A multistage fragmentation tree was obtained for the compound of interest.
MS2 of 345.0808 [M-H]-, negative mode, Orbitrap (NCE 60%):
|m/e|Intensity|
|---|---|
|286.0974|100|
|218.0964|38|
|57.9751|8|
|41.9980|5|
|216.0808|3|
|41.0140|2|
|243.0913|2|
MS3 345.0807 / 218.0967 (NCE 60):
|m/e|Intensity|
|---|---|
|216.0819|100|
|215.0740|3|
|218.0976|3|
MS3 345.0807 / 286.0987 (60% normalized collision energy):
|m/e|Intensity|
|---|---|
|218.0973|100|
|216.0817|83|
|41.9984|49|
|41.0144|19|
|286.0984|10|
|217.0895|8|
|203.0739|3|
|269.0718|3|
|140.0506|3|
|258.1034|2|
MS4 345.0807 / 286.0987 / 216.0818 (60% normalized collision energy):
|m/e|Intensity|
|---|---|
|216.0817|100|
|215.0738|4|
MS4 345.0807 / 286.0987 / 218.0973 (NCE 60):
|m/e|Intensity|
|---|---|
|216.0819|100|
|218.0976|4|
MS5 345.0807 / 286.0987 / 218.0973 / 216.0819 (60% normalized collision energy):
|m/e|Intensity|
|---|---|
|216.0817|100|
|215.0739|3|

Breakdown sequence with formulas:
C19H13N4OS-, minus C3HN3OS gives C16H12N-
C19H13N4OS-, minus CHNS gives C18H12N3O-, minus C2H2N2O gives C16H10N-
C19H13N4OS-, minus CHNS gives C18H12N3O-, minus C2N2O gives C16H12N-, minus H2 gives C16H10N-
1. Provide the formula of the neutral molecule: C19H14N4OS
2. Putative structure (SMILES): Cc1ccccc1-c1cc(C(=O)Nc2nncs2)c2ccccc2n1
